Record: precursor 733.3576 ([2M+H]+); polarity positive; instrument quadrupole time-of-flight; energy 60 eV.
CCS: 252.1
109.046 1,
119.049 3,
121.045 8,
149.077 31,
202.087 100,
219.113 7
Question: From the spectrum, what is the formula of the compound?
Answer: C22H23FN2O2
Question: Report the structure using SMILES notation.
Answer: O=C(NC1(c2ccc(F)cc2)CCC1)c1cccc(CN2CCCC2=O)c1
